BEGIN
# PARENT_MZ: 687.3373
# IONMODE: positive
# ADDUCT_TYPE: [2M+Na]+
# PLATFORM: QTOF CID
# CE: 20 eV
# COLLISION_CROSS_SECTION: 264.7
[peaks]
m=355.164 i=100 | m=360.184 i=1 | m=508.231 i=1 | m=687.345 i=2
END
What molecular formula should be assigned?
C18H24N2O4
What's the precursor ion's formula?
C36H48N4NaO8+
